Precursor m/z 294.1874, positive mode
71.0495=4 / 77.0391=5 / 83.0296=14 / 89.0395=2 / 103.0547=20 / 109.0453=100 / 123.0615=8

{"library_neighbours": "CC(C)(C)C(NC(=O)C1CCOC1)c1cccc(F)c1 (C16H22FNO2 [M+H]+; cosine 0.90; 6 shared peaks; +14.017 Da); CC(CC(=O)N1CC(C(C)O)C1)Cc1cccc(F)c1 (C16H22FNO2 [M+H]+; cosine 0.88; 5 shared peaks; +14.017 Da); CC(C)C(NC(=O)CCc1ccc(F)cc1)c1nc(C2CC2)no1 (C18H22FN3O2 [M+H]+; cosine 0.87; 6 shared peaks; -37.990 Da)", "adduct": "[M+H]+", "candidate_formulas": "C17H24FNO2 (+3.5 ppm), C17H27NOS (-4.1 ppm), C10H21F2N7O (+8.7 ppm); 11 CHNOPSFCl formulas within 10 ppm", "formula": "C17H24FNO2", "precursor_ion": "C17H25FNO2+", "smiles": "CC(C)(C)CC(NC(=O)C1CCCO1)c1ccc(F)cc1", "instrument": "Bruker timsTOF Pro 2", "collision_energy": "60 eV", "ccs": "171.4"}
